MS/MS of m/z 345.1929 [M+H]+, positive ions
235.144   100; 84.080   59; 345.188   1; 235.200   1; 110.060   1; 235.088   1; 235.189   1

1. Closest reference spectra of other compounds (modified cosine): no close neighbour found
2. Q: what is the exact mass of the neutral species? 344.1848
3. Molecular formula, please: C18H24N4O3
4. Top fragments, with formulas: 235.144 C13H19N2O2+, 84.080 C5H10N+
5. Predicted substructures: amide, piperidine
6. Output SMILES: o1nc(C)c(CCC(=O)N2CCCC(Oc3ccc(C)nn3)C2)c1C
7. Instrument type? Orbitrap ID-X
8. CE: 20% (normalized)
